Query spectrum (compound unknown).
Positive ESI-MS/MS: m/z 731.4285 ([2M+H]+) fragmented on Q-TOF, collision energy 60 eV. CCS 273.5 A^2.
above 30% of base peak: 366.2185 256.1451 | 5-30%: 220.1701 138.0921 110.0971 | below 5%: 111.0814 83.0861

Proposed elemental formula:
C22H27N3O2
Predicted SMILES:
O=C(CC1CCCC1)N1CC2CCCC2(c2nc(-c3ccccc3)no2)C1
